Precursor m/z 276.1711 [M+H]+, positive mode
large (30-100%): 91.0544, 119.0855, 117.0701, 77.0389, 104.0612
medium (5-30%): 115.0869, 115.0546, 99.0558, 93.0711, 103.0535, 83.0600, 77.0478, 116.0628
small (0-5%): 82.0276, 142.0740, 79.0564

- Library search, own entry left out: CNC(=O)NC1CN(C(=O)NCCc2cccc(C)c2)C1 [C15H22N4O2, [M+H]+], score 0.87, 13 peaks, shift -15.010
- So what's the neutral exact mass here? 275.1634
- Formula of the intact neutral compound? C15H21N3O2
- Can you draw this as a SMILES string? CC(=O)NC1CN(C(=O)NCCc2ccc(C)cc2)C1
- Name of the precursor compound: 3-acetamido-N-[2-(4-methylphenyl)ethyl]azetidine-1-carboxamide
- Which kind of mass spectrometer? Bruker timsTOF Pro 2
- Energy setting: 60 eV
- Collision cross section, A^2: 162.6
